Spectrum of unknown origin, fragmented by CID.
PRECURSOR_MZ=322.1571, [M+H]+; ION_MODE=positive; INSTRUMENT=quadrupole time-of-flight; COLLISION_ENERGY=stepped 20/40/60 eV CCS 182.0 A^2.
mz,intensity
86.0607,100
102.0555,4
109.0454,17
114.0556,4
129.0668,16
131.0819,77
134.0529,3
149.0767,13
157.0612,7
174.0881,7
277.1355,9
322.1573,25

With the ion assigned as [M+H]+, the free molecule has mass 322.1571 - 1.0073 = 321.1498.
Accurate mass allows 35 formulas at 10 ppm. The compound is C16H20FN3O3 (+3.0 ppm, 8 rings plus double bonds).
Subformula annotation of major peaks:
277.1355 C15H18FN2O2+, loss of formamide (or NH3 + CO) (CH3NO)
157.0612 C6H9N2O3+, loss of C10H12FN
149.0767 C10H10F+, loss of C6H11N3O3
131.0819 C5H11N2O2+, loss of C11H10FNO
129.0668 C5H9N2O2+, loss of C11H12FNO
109.0454 C7H6F+, loss of C9H15N3O3; fluorobenzyl
86.0607 C4H8NO+, loss of C12H13FN2O2
Structural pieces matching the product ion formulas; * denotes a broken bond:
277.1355 *C1CN(C(=O)NC2CC(c3cccc(F)c3)C2)CCO1
157.0612 *C(=O)N1CCOC(C(N)=O)C1
149.0767 *C1CC(c2cccc(F)c2)C1
131.0819 *N1CCOC(C(N)=O)C1
Note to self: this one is NC(=O)C1CN(C(=O)NC2CC(c3cccc(F)c3)C2)CCO1, C16H20FN3O3.
